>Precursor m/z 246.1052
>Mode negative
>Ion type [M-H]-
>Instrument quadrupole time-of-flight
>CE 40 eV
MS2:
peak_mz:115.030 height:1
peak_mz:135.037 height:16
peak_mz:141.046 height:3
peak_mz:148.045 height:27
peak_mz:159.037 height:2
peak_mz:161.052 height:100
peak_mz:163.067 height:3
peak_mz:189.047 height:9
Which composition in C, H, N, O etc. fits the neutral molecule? C13H14FN3O. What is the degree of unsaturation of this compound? 8. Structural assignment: O=C(CCc1nc2c(F)cccc2[nH]1)NC1CC1. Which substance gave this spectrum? N-cyclopropyl-3-(4-fluoro-1H-1,3-benzodiazol-2-yl)propanamide.
